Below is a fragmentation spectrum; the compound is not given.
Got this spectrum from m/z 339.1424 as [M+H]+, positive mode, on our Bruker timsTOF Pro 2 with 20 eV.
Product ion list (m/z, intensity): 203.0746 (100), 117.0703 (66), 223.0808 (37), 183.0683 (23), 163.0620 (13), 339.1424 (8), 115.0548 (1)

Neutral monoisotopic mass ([M+H]+): 339.1424 - 1.0073 = 338.1351 Da
Candidate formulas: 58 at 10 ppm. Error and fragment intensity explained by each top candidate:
C16H17F3N4O -1.0 ppm, 100%
C14H22N6S2 +1.1 ppm, 100%
C9H14F4N10 +3.6 ppm, 100%
Fragment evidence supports C16H17F3N4O and C14H22N6S2 equally; accepted formula C16H17F3N4O at -1.0 ppm with RDBE 9.
MS2 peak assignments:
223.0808 C7H10F3N4O+, loss of C9H8
203.0746 C7H9F2N4O+, loss of C9H9F
183.0683 C7H8FN4O+, loss of C9H10F2
163.0620 C7H7N4O+, loss of C9H11F3
117.0703 C9H9+, loss of C7H9F3N4O
Candidate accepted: CN(C(=O)Nc1cn(C)nc1C(F)(F)F)C1CCc2ccccc21, C16H17F3N4O.
